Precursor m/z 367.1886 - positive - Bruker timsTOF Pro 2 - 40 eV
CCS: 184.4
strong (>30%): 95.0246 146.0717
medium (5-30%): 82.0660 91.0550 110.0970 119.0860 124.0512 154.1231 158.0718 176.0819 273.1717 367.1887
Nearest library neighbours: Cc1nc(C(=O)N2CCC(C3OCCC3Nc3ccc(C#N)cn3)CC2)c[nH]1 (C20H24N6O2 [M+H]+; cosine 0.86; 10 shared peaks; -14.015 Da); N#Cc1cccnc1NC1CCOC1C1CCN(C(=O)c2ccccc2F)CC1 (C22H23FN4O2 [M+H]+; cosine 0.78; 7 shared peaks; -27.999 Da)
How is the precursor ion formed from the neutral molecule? [M+H]+
What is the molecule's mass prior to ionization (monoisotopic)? 366.1804
What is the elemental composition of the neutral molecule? C19H22N6O2
The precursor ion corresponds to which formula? C19H23N6O2+
What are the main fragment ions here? 273.1717 C15H21N4O+; 158.0718 C9H8N3+; 154.1231 C9H16NO+; 146.0717 C8H8N3+; 95.0246 C4H3N2O+
Write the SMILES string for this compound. C(#N)c1ccc(NC2CCOC2C2CCN(C(=O)c3cc[nH]n3)CC2)nc1
